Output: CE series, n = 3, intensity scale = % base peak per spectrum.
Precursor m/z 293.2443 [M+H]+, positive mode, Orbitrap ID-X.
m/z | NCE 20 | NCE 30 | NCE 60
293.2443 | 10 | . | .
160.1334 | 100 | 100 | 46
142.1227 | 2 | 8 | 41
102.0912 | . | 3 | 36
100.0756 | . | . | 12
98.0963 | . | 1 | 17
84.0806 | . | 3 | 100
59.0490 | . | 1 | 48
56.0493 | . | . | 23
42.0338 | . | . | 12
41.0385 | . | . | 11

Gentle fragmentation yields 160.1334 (C8H18NO2+) as the main ion, while stronger fragmentation makes 84.0806 (C5H10N+) the main ion.
1. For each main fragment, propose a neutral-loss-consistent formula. 160.1334 C8H18NO2+, 142.1227 C8H16NO+, 102.0912 C5H12NO+, 100.0756 C5H10NO+, 98.0963 C6H12N+, 84.0806 C5H10N+, 59.0490 C3H7O+, 56.0493 C3H6N+
2. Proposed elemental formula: C14H32N2O4
3. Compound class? Amines
4. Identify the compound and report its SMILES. CC(O)CN(CCN(CC(C)O)CC(C)O)CC(C)O
